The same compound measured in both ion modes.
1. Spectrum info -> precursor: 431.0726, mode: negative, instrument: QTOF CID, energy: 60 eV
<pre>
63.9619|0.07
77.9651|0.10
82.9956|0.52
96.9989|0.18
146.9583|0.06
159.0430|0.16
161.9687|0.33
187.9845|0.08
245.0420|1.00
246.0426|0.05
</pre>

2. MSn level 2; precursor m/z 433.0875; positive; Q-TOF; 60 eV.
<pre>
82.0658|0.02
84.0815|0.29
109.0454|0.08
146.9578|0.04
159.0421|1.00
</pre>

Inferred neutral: 432.0799 from 431.0726 as [M-H]-, 432.0802 from 433.0875 as [M+H]+
Q: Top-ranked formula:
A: C18H19F3N2O3S2
Q: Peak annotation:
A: from the [M+H]+ precursor, 84.0815 C5H10N+
Q: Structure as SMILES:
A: O=C(Cc1cccc(C(F)(F)F)c1)N1CCC(NS(=O)(=O)c2cccs2)CC1
